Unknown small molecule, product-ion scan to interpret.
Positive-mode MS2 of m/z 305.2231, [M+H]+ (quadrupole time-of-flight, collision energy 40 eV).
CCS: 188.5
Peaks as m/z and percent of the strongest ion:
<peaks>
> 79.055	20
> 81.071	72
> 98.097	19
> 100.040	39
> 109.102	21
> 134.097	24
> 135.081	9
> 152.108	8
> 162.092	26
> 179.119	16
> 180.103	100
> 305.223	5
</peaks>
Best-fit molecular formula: C18H28N2O2
Putative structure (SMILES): CC(C)(C)c1cnc(CCC(=O)NCC2CC3CCC2C3)o1
